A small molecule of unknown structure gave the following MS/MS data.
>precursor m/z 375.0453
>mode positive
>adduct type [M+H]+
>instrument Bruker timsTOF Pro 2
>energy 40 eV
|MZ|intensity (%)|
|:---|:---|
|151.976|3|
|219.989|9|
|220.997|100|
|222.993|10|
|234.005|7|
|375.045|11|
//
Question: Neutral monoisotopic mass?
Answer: 374.0371
Question: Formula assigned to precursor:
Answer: C15H14F3N2O2S2+
Question: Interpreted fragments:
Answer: 234.005 C11H8NOS2+, 219.989 C10H6NOS2+
Question: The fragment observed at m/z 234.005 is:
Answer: C11H8NOS2+
Question: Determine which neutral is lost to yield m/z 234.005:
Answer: C4H6F3NO
Question: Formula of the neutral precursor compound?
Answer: C15H13F3N2O2S2
Question: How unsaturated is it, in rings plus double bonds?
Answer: 9
Question: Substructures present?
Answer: amide; benzene ring; thiophene; thiazole; trifluoromethyl
Question: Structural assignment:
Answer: Cc1nc2c(cc(OCC(=O)N(C)CC(F)(F)F)c3ccsc32)s1
